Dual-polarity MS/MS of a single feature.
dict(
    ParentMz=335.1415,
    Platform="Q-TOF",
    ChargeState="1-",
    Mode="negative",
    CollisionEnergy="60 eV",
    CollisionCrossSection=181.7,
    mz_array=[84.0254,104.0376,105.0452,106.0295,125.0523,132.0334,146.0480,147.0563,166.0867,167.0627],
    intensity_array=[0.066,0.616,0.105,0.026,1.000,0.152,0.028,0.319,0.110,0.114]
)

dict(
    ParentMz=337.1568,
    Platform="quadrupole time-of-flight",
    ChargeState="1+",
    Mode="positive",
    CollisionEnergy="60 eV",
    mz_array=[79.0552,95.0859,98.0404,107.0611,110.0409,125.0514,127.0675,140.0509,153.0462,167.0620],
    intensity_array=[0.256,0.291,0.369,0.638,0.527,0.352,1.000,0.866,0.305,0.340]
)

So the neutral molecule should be 336.1488 from 335.1415 as [M-H]-, 336.1495 from 337.1568 as [M+H]+.
{"formula": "C17H21FN2O4", "fragments": "from the [M+H]+ precursor, 167.0620 C8H8FN2O+, 140.0509 C7H7FNO+, 127.0675 C6H8FN2+, 125.0514 C6H6FN2+, 110.0409 C6H5FN+", "smiles": "CC(=O)Nc1cc(NC(=O)CC2(C(=O)O)CCCCC2)ccc1F", "name": "1-{[(3-acetamido-4-fluorophenyl)carbamoyl]methyl}cyclohexane-1-carboxylic acid"}
